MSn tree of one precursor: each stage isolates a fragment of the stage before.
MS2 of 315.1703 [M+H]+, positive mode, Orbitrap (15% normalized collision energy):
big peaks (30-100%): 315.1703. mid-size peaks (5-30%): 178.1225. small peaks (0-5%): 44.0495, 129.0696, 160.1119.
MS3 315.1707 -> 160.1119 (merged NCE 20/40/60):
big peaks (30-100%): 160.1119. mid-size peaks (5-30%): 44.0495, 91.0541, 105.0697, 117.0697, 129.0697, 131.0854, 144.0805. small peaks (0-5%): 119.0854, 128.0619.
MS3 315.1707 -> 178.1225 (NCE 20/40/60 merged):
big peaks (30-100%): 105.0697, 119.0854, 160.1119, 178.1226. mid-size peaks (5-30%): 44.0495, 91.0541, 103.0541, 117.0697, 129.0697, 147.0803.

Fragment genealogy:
C18H23N2O3+ -(C7H9NO3)-> C11H14N+
C18H23N2O3+ -(C7H7NO2)-> C11H16NO+
Formula	C18H22N2O3
Smiles	Cc1noc(C)c1CC(=O)N(C)CC1Cc2ccccc2CO1
